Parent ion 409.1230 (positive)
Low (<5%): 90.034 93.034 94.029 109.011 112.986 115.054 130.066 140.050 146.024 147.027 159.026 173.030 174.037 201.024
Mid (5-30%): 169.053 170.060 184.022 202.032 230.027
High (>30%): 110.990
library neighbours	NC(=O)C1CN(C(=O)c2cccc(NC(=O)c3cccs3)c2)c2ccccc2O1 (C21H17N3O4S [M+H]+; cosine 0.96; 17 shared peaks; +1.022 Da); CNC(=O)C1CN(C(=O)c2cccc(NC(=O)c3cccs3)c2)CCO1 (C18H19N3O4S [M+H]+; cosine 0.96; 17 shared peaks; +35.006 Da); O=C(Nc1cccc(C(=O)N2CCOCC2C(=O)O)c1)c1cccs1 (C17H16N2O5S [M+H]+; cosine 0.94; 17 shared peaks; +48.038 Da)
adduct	[M+H]+
candidate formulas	C22H20N2O4S (+3.3 ppm), C13H24Cl2F2N4O4 (+3.6 ppm), C19H18F2N2O6 (+6.0 ppm); 207 CHNOPSFCl formulas within 10 ppm
formula	C22H20N2O4S
fragments	230.027 C12H8NO2S+; 202.032 C11H8NOS+; 201.024 C11H7NOS+; 184.022 C11H6NS+; 174.037 C10H8NS+; 130.066 C9H8N+; 110.990 C5H3OS+
rdbe	14
smiles	COC(=O)C(Cc1ccccc1)NC(=O)c1cccc(NC(=O)c2cccs2)c1
instrument	Bruker timsTOF Pro 2
collision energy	60 eV
ccs	195.3
